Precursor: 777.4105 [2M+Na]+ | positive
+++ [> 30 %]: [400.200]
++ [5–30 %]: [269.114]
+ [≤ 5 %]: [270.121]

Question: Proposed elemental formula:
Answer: C23H27N3O2
Question: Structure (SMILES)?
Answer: CC(=O)Nc1cccc(NC(=O)CN(C2CC2)C2CCCc3ccccc32)c1
Question: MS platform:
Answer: Bruker timsTOF Pro 2
Question: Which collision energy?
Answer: 40 eV
Question: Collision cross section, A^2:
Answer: 276.8
